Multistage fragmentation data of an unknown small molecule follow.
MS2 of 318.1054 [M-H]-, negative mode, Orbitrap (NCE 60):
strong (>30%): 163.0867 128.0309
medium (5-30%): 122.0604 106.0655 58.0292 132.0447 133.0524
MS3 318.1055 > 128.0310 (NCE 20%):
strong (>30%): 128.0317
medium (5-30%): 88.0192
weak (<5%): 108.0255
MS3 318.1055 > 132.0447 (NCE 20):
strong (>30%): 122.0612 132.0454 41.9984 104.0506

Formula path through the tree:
C16H14F2N3O2- -(C10H10N2O2)-> C6H4F2N-
C16H14F2N3O2- -(C8H8F2N2O)-> C8H6NO-
Elemental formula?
C16H15F2N3O2
Suggested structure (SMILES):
CNC(=O)Cc1ccc(NC(=O)Nc2c(F)cccc2F)cc1
